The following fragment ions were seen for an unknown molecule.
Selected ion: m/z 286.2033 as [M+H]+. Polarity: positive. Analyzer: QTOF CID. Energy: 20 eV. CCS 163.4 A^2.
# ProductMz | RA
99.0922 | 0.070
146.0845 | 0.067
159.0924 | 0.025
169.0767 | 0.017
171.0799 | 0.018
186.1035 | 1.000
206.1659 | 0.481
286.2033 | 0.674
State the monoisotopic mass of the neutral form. 285.1953
Identify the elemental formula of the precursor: C16H24N5+
Which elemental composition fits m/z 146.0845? C9H10N2+
Neutral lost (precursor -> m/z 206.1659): C4H4N2
Which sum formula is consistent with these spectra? C16H23N5
Functional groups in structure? tertiary amine; aniline nitrogen; benzene ring; piperazine; pyrazole
Inferred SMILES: CN1CCN(Cc2cccc(NCc3cc[nH]n3)c2)CC1
